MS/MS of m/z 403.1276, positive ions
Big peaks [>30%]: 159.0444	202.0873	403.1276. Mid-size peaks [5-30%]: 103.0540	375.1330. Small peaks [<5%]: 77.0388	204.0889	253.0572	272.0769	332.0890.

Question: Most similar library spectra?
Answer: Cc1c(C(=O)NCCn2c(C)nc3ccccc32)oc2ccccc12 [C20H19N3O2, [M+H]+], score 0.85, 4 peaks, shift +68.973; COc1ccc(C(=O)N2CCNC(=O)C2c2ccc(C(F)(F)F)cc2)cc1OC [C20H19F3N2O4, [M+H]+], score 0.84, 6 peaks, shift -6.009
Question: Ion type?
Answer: [M+H]+
Question: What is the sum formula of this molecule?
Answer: C21H17F3N2O3
Question: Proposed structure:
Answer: Cc1ccc2oc(C(=O)N3CCNC(=O)C3c3ccc(C(F)(F)F)cc3)cc2c1
Question: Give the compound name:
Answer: 4-(5-methyl-1-benzofuran-2-carbonyl)-3-[4-(trifluoromethyl)phenyl]piperazin-2-one
Question: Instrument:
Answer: Bruker timsTOF Pro 2
Question: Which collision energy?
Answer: stepped 20/40/60 eV
Question: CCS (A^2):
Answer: 193.7
